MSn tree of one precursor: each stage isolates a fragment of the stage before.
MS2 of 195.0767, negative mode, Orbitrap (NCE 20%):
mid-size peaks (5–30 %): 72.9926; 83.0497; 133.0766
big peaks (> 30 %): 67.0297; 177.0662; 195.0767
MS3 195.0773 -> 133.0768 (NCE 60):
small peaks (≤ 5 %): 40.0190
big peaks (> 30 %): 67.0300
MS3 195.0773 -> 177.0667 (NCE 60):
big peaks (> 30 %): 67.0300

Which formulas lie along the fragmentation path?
C9H11N2O3- -(CH2O3)-> C8H9N2-
C9H11N2O3- -(H2O)-> C9H9N2O2-
adduct: [M-H]-
formula: C9H12N2O3
smiles: O=C(O)C1CCC(Cn2ccnc2)O1
